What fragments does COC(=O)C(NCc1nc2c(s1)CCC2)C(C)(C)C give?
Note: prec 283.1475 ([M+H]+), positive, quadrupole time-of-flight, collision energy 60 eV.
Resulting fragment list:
- 68.9795	13
- 77.0388	11 "C6H5+"
- 94.0655	15 "C6H8N+"
- 97.0112	100
- 98.0067	17 "C4H4NS+"
- 105.0580	8
- 111.0269	21
- 138.0379	91 "C7H8NS+"
Ion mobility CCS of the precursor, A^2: 166.9
